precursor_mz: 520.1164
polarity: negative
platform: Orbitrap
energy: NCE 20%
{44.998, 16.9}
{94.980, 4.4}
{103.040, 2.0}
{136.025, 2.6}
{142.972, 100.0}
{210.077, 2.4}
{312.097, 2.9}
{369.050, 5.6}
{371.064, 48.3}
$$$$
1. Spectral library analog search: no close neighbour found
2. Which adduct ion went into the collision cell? [M+HCOO]-
3. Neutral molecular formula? C20H30ClN3O2S3
4. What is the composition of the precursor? C21H31ClN3O4S3-
5. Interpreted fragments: 371.064 C16H20ClN2O2S2-, 369.050 C16H18ClN2O2S2-, 142.972 C6H4ClS-
6. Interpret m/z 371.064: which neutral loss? C5H11NO2S
7. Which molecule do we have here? 6H05
8. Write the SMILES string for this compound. CN(C)CCSSCCNC(=O)C1CCN(C(=O)CSc2ccc(Cl)cc2)CC1
